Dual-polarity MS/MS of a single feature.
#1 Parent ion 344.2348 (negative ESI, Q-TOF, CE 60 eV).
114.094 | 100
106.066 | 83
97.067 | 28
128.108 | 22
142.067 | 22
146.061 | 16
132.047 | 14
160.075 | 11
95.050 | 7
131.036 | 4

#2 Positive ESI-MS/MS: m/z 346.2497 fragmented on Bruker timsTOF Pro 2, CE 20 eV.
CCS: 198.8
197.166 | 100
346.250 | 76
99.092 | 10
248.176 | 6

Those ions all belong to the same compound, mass 345.2421 from 344.2348 as [M-H]-; 345.2424 from 346.2497 as [M+H]+.
1. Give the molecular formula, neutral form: C20H31N3O2
2. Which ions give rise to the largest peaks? from the [M+H]+ precursor, 248.176 C14H22N3O+, 197.166 C11H21N2O+, 99.092 C5H11N2+
3. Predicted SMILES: Cc1ccccc1NC(=O)CCN1CCN(C(=O)CCC(C)C)CC1
